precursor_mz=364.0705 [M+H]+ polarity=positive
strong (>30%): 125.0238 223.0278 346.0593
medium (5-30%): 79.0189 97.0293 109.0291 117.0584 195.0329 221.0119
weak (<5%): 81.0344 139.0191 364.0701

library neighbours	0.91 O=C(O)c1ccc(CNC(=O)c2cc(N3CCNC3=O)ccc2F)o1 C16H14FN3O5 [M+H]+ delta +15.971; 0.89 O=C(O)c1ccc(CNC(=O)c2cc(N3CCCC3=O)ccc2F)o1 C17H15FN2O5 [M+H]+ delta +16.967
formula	C16H14ClN3O5
fragments	346.0593 C16H13ClN3O4+; 223.0278 C10H8ClN2O2+; 125.0238 C6H5O3+
neutral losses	H2O (water) to 346.0593
smiles	O=C(O)c1ccc(CNC(=O)c2cc(N3CCNC3=O)ccc2Cl)o1
instrument	Bruker timsTOF Pro 2
collision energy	20/40/60 eV combined
ccs	179.7
